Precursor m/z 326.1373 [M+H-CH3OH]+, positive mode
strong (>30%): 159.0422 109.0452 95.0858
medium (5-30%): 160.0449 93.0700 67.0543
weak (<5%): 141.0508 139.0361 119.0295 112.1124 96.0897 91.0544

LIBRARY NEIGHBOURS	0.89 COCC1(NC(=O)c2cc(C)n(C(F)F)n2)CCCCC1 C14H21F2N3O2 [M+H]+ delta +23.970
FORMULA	C18H22F3NO3
RDBE	7
SMILES	COC(=O)C1(CNC(=O)Cc2ccc(C(F)(F)F)cc2)CCCCC1
NAME	methyl 1-({2-[4-(trifluoromethyl)phenyl]acetamido}methyl)cyclohexane-1-carboxylate
INSTRUMENT	Bruker timsTOF Pro 2
COLLISION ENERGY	60 eV
CCS	175.1
